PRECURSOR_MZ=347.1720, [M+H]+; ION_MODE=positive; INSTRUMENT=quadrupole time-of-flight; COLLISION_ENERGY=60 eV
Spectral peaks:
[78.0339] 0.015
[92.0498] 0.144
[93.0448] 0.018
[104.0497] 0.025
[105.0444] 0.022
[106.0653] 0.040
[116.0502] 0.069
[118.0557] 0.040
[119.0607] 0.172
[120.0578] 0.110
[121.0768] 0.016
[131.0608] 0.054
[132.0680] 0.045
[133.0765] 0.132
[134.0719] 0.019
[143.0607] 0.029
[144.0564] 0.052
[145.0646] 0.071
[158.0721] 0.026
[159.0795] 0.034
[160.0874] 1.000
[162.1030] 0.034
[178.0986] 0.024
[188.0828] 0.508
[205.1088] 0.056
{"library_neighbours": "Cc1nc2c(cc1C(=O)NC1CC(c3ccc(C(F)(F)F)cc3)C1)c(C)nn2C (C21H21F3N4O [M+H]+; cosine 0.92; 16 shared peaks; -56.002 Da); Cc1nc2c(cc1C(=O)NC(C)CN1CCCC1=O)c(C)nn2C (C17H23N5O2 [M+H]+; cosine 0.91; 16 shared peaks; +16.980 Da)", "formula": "C17H22N4O4", "fragments": "205.1088 C10H13N4O+; 188.0828 C10H10N3O+; 160.0874 C9H10N3+; 131.0608 C8H7N2+; 92.0498 C6H6N+", "smiles": "Cc1nc2c(cc1C(=O)NC1(CC(=O)O)CCOCC1)c(C)nn2C"}
